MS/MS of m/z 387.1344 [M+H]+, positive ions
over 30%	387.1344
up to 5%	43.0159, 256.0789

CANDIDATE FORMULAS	C23H18N2O4 (+1.2 ppm), C11H24ClF4N4O2P (+2.5 ppm), C13H19FN8O3S (-3.5 ppm); 70 CHNOPSFCl formulas within 5 ppm
FORMULA	C23H18N2O4
INSTRUMENT	Orbitrap ID-X
COLLISION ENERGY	NCE 20
